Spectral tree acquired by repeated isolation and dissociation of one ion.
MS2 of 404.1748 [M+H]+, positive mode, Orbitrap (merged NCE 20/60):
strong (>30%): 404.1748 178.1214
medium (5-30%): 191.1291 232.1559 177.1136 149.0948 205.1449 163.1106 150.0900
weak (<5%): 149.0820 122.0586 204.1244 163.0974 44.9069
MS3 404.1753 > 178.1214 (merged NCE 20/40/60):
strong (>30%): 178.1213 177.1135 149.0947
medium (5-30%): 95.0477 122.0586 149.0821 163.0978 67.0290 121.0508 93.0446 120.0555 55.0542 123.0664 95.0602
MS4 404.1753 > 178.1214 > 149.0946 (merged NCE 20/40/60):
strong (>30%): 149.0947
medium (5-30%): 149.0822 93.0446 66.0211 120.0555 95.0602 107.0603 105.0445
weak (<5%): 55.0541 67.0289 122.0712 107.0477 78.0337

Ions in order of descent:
C19H26N5O3S+ -(C10H12NO3S)-> C9H14N4+ -(CH3N)-> C8H11N3+
{"formula": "C19H25N5O3S", "smiles": "CCC1CN2C=NC(N3CCN(S(=O)(=O)c4cccc(OC)c4)CC3)=CC2=N1", "name": "1-{2-ETHYL-2H,3H-IMIDAZO[1,2-C]PYRIMIDIN-7-YL}-4-(3-METHOXYBENZENESULFONYL)PIPERAZINE"}
